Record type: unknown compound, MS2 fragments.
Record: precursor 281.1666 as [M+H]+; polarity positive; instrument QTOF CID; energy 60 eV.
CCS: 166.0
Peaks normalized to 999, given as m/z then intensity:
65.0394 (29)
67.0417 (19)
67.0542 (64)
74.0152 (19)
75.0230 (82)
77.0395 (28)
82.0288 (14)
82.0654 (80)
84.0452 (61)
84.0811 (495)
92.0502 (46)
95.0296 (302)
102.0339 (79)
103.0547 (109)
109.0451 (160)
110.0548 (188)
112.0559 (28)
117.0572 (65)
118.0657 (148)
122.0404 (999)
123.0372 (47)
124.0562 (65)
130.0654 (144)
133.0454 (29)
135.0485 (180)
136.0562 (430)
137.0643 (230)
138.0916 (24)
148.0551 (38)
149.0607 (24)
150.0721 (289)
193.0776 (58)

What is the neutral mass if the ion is [M+H]+? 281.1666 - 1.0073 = 280.1593 Da.
A 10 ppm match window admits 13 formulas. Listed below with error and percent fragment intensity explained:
C15H21FN2O2 +2.2 ppm, 94%
C18H20N2O +6.3 ppm, 34%
C8H18F2N8O +7.7 ppm, 45%
C10H24N4O3S +8.6 ppm, 66%
A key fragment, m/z 95.0296, matches C6H4F+ derived from C15H21FN2O2 and has no counterpart in C10H24N4O3S.
Consensus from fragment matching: C15H21FN2O2 (+2.2 ppm error, RDBE 6).
Fragments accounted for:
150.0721 C9H9FN+, loss of C6H13NO2
137.0643 C8H8FN+, loss of C7H14NO2
136.0562 C8H7FN+, loss of C7H15NO2
135.0485 C8H6FN+, loss of C7H16NO2
122.0404 C7H5FN+, loss of C8H17NO2
95.0296 C6H4F+, loss of C9H18N2O2
84.0811 C5H10N+, loss of C10H12FNO2; tetrahydropyridinium (piperidine type)
Cleaved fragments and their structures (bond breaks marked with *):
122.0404 *C(*)Nc1ccccc1F
95.0296 *c1ccccc1F
84.0811 *C1CCN(*)CC1
With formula C15H21FN2O2, the structure that explains the spectrum is COCCC(=O)N1CCC(Nc2ccccc2F)CC1.
